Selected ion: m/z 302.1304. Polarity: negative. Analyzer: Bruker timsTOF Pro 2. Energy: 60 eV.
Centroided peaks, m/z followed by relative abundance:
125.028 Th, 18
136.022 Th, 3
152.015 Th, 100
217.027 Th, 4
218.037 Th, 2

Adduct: [M-H]-
MolecularFormula: C16H18FN3O2
Inferred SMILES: CCn1cc(C(=O)Nc2ccc(F)cc2OCC2CC2)cn1
